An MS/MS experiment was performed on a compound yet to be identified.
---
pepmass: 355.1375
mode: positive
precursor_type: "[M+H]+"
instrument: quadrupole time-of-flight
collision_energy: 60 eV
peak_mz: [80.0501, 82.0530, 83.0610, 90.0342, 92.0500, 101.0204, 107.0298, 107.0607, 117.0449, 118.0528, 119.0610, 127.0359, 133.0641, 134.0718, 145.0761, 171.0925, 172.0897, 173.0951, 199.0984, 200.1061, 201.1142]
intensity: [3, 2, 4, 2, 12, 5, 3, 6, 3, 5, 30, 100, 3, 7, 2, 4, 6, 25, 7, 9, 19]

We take [M+H]+, so the intact neutral weighs 355.1375 - 1.0073 = 354.1302 Da.
Elemental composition C19H16F2N4O (+2.8 ppm, RDBE 13), picked from 83 formulas within 10 ppm.
Assign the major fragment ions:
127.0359 C7H5F2+, loss of C12H12N4O
92.0500 C6H6N+, loss of C13H11F2N3O
Fragment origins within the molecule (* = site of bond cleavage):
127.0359 *Cc1c(F)cccc1F
92.0500 *Nc1cccc(*)c1
Structure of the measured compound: N-[3-(3-cyclopropyl-1H-1,2,4-triazol-5-yl)phenyl]-2-(2,6-difluorophenyl)acetamide, C19H16F2N4O, O=C(Cc1c(F)cccc1F)Nc1cccc(-c2nc(C3CC3)n[nH]2)c1.
